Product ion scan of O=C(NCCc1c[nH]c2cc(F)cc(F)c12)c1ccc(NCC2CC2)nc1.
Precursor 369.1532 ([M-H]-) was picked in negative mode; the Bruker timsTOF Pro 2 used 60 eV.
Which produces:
(93.046,0.13) (C5H5N2-),(152.030,1.00) (C8H4F2N-),(152.036,0.14),(164.033,0.69) (C9H4F2N-),(165.040,0.85) (C9H5F2N-),
(166.047,0.72) (C9H6F2N-),(175.067,0.27) (C10H8FN2-),(178.047,0.17) (C10H6F2N-)
CCS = 194.3
